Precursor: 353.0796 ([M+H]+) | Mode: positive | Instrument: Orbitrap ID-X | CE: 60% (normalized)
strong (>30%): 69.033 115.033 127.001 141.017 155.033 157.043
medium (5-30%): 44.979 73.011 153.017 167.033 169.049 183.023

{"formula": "C16H17FN2O2S2", "smiles": "c1cc(SCCCC(=O)Nc2nc(C)c(C(C)=O)s2)ccc1F"}
